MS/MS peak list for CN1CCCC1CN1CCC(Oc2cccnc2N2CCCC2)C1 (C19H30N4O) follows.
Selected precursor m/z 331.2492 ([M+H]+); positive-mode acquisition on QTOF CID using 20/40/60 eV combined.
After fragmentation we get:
strong (>30%): 98.097 331.250
medium (5-30%): 84.081 70.065 167.155 165.103
weak (<5%): 96.081 123.056
